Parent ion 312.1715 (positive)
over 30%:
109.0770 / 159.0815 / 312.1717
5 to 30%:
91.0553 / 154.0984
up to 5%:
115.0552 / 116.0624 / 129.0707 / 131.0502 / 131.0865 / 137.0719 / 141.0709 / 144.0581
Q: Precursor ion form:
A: [M+H]+
Q: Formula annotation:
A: C18H21N3O2
Q: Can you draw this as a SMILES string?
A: Cc1n[nH]c(C)c1CC(=O)NC(C)c1oc2ccccc2c1C
Q: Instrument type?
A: Bruker timsTOF Pro 2
Q: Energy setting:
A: 20/40/60 eV combined
Q: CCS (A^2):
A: 173.9
